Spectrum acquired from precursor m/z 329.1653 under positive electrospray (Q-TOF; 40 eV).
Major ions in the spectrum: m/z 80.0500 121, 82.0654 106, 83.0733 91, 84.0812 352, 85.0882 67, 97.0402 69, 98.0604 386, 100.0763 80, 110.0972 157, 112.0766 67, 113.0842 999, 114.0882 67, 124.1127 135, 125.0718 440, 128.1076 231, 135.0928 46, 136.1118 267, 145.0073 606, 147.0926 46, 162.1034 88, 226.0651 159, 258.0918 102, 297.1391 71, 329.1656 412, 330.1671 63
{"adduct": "[M+H]+", "fragments": "145.0073 C4H5N2O2S+; 136.1118 C9H14N+; 125.0718 C6H9N2O+; 98.0604 C5H8NO+; 84.0812 C5H10N+", "formula": "C14H24N4O3S", "smiles": "COC1CC(CN2CCCC2)N(S(=O)(=O)c2ccnn2C)C1"}
